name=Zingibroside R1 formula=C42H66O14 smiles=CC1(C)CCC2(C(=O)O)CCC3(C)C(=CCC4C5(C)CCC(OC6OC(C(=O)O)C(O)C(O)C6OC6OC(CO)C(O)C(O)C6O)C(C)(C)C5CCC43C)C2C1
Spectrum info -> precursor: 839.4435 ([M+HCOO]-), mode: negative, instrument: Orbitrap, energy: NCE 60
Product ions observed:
m/z, intensity
59.0132, 892
71.0132, 1000
73.0289, 131
75.0081, 489
83.0133, 143
85.0289, 693
87.0081, 66
89.0238, 331
95.0131, 285
99.0081, 788
101.0237, 536
113.0237, 528
119.0341, 84
453.3364, 159
455.3536, 147
569.3853, 78
